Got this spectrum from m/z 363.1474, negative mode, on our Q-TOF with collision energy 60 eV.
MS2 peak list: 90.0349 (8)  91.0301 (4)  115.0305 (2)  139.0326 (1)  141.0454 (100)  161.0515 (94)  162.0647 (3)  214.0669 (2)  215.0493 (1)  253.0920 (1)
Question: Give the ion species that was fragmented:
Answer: [M+HCOO]-
Question: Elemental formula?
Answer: C16H19FN4O2
Question: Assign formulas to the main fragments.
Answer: 161.0515 C9H6FN2-; 141.0454 C9H5N2-
Question: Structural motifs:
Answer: urea; benzene ring; imidazole; aryl fluoride
Question: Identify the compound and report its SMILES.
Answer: CC1(NC(=O)NCc2ccc(-n3ccnc3)c(F)c2)CCOC1
